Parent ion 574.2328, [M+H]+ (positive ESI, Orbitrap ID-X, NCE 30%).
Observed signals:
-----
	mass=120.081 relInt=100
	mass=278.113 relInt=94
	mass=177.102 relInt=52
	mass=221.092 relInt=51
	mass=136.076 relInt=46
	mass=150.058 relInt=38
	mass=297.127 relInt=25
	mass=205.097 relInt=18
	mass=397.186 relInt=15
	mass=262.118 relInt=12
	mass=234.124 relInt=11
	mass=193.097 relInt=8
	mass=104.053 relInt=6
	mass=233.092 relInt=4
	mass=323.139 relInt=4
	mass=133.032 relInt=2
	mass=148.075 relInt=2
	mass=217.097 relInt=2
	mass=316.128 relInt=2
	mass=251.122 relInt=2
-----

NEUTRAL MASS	573.2257
PRECURSOR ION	C27H36N5O7S+
FRAGMENTS	278.113 C13H16N3O4+; 177.102 C10H13N2O+; 120.081 C8H10N+
DIAGNOSTIC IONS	136.076 = tyrosine immonium; 120.081 = phenylalanine immonium
FORMULA	C27H35N5O7S
RDBE	13
CLASS	Carboxylic acids and derivatives / Amino acids, peptides, and analogues
NP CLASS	Amino acids and Peptides > Small peptides > Tripeptides
GROUPS	carboxylic acid; amide; phenol; primary amine; thioether; benzene ring
SMILES	CSCCC(NC(=O)C(Cc1ccccc1)NC(=O)CNC(=O)CNC(=O)C(N)Cc1ccc(O)cc1)C(=O)O
NAME	MET-enkephalin
REPORTED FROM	Mytilus edulis
